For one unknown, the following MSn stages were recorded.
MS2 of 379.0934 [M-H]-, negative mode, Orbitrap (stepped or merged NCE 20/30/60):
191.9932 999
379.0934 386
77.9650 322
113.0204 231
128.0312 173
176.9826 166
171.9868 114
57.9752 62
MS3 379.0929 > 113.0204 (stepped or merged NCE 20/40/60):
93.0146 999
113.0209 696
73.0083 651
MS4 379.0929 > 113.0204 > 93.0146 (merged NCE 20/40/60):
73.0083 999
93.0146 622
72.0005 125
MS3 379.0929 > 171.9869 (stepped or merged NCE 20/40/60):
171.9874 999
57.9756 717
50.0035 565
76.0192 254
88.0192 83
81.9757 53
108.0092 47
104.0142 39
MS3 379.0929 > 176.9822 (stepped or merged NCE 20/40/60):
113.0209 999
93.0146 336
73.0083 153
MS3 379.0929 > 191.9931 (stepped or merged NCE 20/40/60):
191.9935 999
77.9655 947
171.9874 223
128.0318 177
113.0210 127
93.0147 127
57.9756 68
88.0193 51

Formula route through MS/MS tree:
C18H17F2N2O3S- -(C12H14N2O3S)-> C6H3F2- -(FH)-> C6H2F-
C18H17F2N2O3S- -(C12H14FNO)-> C6H3FNO2S-
C18H17F2N2O3S- -(C12H14N2O)-> C6H3F2O2S-
C18H17F2N2O3S- -(C12H13NO)-> C6H4F2NO2S-
1. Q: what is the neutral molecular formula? C18H18F2N2O3S
2. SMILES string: O=C(Nc1ccccc1)C1CCN(S(=O)(=O)c2cccc(F)c2F)CC1
